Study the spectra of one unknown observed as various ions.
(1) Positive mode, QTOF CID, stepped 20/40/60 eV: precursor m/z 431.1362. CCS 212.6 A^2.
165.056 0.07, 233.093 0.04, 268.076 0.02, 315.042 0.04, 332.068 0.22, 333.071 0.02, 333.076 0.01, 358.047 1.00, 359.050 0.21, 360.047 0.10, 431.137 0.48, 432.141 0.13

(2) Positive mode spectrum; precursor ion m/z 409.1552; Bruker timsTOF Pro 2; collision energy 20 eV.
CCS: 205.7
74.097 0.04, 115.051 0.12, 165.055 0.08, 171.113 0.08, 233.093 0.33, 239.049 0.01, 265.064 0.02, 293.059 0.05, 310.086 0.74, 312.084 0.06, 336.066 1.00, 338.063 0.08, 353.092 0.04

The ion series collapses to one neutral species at 408.1470 from 431.1362 as [M+Na]+, 408.1479 from 409.1552 as [M+H]+.
Which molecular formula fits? C18H24N4O5S
Top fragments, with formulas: from the [M+Na]+ precursor, 358.047 C14H13N3NaO5S+, 332.068 C13H15N3NaO4S+, 315.042 C13H12N2NaO4S+
Assigned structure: COc1cc(OC)cc(-c2nnc(SC(C)C(=O)NC(=O)NC(C)(C)C)o2)c1
